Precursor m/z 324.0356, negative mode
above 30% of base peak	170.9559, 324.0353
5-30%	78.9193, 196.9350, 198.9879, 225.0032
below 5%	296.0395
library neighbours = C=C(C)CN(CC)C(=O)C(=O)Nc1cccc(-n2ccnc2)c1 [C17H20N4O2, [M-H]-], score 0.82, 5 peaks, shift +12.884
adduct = [M-H]-
formula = C13H16BrN3O2
rdbe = 7
smiles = C=C(C)CN(CC)C(=O)C(=O)Nc1cncc(Br)c1
instrument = Bruker timsTOF Pro 2
collision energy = 20/40/60 eV combined
ccs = 168.8
